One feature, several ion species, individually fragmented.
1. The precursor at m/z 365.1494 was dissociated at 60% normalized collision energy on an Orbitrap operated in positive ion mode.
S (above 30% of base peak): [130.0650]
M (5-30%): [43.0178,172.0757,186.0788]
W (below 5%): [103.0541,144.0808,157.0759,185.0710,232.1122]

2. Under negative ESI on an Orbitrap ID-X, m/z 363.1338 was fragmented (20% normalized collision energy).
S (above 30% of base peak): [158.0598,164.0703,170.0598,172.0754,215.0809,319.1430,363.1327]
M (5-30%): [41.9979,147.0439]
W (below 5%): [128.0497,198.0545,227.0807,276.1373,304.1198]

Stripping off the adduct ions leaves 364.1421 from 365.1494 as [M+H]+; 364.1411 from 363.1338 as [M-H]-.
{"formula": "C21H20N2O4", "fragments": "from the [M-H]- precursor, 215.0809 C12H11N2O2-, 172.0754 C11H10NO-, 170.0598 C11H8NO-, 164.0703 C9H10NO2-, 158.0598 C10H8NO-", "class": "Organic acids and derivatives > Carboxylic acids and derivatives > Amino acids, peptides, and analogues", "smiles": "CC(=O)c1cn(CC(=O)NC(Cc2ccccc2)C(=O)O)c2ccccc12", "name": "EiM08-11072"}
